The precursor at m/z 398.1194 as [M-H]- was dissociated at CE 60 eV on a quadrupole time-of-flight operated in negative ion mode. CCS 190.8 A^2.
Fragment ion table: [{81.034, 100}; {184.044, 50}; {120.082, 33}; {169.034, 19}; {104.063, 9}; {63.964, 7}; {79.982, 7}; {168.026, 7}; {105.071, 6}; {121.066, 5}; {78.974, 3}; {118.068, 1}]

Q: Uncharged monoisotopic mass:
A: 399.1253
Q: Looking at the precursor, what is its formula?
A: C20H20N3O4S-
Q: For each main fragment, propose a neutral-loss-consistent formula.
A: 184.044 C8H10NO2S-, 169.034 C8H9O2S-, 104.063 C8H8-, 79.982 H2NO2S-, 63.964 O2S-
Q: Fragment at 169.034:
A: C8H9O2S-
Q: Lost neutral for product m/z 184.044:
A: C12H10N2O2
Q: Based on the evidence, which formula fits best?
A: C20H21N3O4S
Q: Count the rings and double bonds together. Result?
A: 12
Q: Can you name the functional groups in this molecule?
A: carboxylic acid; sulfonamide; benzene ring; pyrazole
Q: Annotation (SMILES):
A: Cc1cc(S(=O)(=O)Nc2ccn(C(C)c3ccccc3)n2)cc(C(=O)O)c1C
